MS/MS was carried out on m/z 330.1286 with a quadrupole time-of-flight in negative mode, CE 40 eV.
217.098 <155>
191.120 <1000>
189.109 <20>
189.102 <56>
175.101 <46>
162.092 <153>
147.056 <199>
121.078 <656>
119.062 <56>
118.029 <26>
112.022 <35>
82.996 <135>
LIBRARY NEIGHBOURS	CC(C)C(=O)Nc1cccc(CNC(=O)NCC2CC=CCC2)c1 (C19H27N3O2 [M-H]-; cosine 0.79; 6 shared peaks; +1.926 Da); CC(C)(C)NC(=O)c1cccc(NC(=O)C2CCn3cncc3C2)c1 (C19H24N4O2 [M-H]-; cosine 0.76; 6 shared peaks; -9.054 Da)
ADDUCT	[M-H]-
CANDIDATE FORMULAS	C11H20F3N3O5 (+1.1 ppm), C17H21N3O2S (+1.3 ppm), C9H25N5O4S2 (+3.3 ppm), C13H21N3O7 (-6.3 ppm), C8H20F2N7O3P (+7.7 ppm); 53 CHNOPSFCl formulas within 10 ppm
FORMULA	C17H21N3O2S
PRECURSOR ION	C17H20N3O2S-
FRAGMENTS	217.098 C12H13N2O2-, 191.120 C11H15N2O-, 162.092 C10H12NO-, 147.056 C8H7N2O-, 121.078 C7H9N2-
SMILES	CCCC(=O)Nc1cccc(CNC(=O)NCc2cccs2)c1
